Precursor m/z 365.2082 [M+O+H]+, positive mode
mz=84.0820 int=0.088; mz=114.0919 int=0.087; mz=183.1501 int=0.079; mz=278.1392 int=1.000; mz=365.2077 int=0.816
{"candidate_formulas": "C19H28N2O4 (+3.2 ppm), C17H30F2N2OS (+3.8 ppm), C13H29N6O3P (+6.1 ppm), C20H29FN2S (+7.1 ppm); 30 CHNOPSFCl formulas within 10 ppm", "formula": "C19H28N2O4", "precursor_ion": "C19H29N2O5+", "groups": "amide, methoxy, tertiary amine, benzene ring, pyrrolidine", "smiles": "COc1cc(OC)cc(C(=O)N2CC(OC)CC2CN2CCCC2)c1", "instrument": "Bruker timsTOF Pro 2", "collision_energy": "20 eV", "ccs": "191.3"}
